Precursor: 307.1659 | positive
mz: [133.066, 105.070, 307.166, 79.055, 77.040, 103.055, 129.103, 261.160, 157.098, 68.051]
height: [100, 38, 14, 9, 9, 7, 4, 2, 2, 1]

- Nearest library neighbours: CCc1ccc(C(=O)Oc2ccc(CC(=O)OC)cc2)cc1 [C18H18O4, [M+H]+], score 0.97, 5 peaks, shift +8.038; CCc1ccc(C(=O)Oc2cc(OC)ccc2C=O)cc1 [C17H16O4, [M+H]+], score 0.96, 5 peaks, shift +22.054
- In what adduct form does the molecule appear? [M+H]+
- Neutral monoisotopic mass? 306.1580
- What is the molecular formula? C16H22N2O4
- Which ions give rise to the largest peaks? 133.066 C9H9O+, 129.103 C6H13N2O+, 105.070 C8H9+, 103.055 C8H7+, 77.040 C6H5+
- Elucidated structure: Cc1ccc(C(=O)N2CC(O)C(N(C)CC(=O)O)C2)cc1C
- MS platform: Bruker timsTOF Pro 2
- CE: stepped 20/40/60 eV
- Collision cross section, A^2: 173.3
